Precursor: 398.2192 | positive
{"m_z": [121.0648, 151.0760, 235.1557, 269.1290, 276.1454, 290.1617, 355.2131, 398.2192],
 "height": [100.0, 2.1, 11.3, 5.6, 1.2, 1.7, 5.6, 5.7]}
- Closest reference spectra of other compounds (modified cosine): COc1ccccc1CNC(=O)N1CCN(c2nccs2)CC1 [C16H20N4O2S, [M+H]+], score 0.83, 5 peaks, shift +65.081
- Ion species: [M+H]+
- Possible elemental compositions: C21H27N5O3 (+1.3 ppm), C17H35NO7S (-3.8 ppm), C15H28N9O2P (+3.9 ppm), C16H27F4N5O2 (+4.6 ppm); 30 CHNOPSFCl formulas within 5 ppm
- Elemental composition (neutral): C21H27N5O3
- Which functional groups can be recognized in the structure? amide, methoxy, urea, benzene ring, piperazine, pyrazole
- Which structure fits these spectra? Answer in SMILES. COc1ccc(CNC(=O)N2CCN(C(=O)c3cc4n(n3)CCCC4)CC2)cc1
- MS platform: Orbitrap ID-X
- Collision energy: NCE 20
